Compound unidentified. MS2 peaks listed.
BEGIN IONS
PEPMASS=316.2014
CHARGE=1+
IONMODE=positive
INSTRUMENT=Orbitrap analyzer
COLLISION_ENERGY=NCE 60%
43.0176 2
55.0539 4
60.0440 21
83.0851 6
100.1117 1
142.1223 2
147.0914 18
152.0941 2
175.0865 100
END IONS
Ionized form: [M+H]+
Molecular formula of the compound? C18H25N3O2
Identify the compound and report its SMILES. Cc1cc2c(cc1C)NC(CC(=O)NC1CCCCC1)C(=O)N2
